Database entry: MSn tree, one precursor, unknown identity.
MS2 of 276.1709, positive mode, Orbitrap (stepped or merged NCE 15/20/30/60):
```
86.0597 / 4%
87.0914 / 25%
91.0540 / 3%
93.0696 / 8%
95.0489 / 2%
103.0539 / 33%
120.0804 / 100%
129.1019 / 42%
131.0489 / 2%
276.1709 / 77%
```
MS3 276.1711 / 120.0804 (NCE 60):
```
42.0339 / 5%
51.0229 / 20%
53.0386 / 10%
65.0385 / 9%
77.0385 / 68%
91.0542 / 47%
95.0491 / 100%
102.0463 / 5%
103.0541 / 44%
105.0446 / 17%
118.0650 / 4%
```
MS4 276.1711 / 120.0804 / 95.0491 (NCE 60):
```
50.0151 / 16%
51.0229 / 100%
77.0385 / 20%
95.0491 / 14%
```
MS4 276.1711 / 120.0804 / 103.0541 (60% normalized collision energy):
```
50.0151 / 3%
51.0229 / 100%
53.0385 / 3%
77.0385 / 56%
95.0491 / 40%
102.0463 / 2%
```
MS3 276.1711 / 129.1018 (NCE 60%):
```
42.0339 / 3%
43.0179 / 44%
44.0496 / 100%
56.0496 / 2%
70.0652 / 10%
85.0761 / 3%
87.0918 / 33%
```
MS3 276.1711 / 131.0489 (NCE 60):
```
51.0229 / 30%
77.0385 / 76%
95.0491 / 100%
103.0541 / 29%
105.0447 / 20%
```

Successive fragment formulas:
C15H22N3O2+, minus C7H12N2O2 gives C8H10N+, minus H3N gives C8H7+
C15H22N3O2+, minus C9H9NO gives C6H13N2O+
C15H22N3O2+, minus C6H15N3O gives C9H7O+
{"adduct": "[M+H]+", "formula": "C15H21N3O2", "smiles": "CC(=O)N1CCN(C(=O)C(N)Cc2ccccc2)CC1"}
